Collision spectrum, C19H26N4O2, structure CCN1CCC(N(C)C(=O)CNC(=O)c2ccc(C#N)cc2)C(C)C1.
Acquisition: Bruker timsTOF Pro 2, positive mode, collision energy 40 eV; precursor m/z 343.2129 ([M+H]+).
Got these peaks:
over 30%	126.128
5 to 30%	69.070 84.081 97.089 98.097 130.029
up to 5%	82.065 124.113
